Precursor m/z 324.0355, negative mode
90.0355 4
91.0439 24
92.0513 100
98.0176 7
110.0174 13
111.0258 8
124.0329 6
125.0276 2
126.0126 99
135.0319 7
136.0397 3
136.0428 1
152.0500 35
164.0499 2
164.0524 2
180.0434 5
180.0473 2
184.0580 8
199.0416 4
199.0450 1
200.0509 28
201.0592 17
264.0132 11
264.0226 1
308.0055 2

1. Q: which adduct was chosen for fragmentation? [M-H]-
2. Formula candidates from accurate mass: C18H7N5S (+1.7 ppm), C14H12FNO5S (+2.3 ppm), C16H9FN3O2P (+3.5 ppm), C14H7N5O5 (-6.0 ppm); 82 CHNOPSFCl formulas within 10 ppm
3. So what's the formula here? C14H12FNO5S
4. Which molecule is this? 4-(5-fluoro-2-methoxybenzenesulfonamido)benzoic acid
5. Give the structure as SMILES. COc1ccc(F)cc1S(=O)(=O)Nc1ccc(C(=O)O)cc1
6. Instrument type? Bruker timsTOF Pro 2
7. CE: 60 eV
8. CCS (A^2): 167.1
